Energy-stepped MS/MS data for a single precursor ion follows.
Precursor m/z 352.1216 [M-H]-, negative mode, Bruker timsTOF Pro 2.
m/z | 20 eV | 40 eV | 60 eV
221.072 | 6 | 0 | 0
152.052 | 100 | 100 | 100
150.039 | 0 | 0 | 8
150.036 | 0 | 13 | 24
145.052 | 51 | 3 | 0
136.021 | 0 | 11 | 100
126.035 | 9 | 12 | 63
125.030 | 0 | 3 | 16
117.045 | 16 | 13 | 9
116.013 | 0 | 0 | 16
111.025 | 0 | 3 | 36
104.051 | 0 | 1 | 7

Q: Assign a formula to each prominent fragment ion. 152.052 C8H7FNO-, 150.036 C8H5FNO-, 145.052 C7H5N4-, 136.021 C7H3FNO-, 116.013 C7H2NO-, 111.025 C6H4FO-. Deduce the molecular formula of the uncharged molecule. C18H16FN5O2. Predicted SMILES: c1(F)ccc2c(c1)OCCN2C(=O)C(C)n1nnc(-c2ccccc2)n1.
